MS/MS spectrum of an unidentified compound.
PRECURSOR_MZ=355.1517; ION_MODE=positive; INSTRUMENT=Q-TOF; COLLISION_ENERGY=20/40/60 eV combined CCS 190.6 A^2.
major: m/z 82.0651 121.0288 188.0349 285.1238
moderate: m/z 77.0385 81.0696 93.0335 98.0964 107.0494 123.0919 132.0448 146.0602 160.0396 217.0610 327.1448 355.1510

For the [M+H]+ case the neutral comes to 355.1517 - 1.0073 = 354.1444 Da.
My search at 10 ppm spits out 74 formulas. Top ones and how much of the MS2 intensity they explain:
C17H18N6O3 +1.1 ppm, 100%
C14H19FN6O4 -2.1 ppm, 100%
C12H19ClN10O +3.5 ppm, 100%
C15H23N4O4P -3.6 ppm, 100%
C11H19N10O2P +4.0 ppm, 100%
Parsimony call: C17H18N6O3 (+1.1 ppm, RDBE 12) beats C14H19FN6O4, which covers the fragments equally but needs more heteroatom kinds.
So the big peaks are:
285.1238 C16H17N2O3+, loss of CH2N4
217.0610 C11H9N2O3+, loss of C6H10N4
188.0349 C10H6NO3+, loss of C7H13N5
160.0396 C9H6NO2+, loss of C8H13N5O
146.0602 C9H8NO+, loss of C8H11N5O2
132.0448 C8H6NO+, loss of C9H13N5O2
107.0494 C7H7O+, loss of C10H12N6O2
93.0335 C6H5O+, loss of C11H14N6O2
82.0651 C5H8N+, loss of C12H11N5O3
Substructures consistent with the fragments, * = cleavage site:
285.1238 *CC1CCN(C(=O)c2cc(-c3cccc(O)c3)on2)CC1
188.0349 *C(=O)c1cc(-c2cccc(O)c2)on1
160.0396 *c1cc(-c2cccc(O)c2)on1
146.0602 *c1cccc(-c2cc(*)no2)c1
Solution: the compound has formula C17H18N6O3 and SMILES n1oc(-c2cccc(O)c2)cc1C(=O)N1CCC(Cc2nnn[nH]2)CC1.
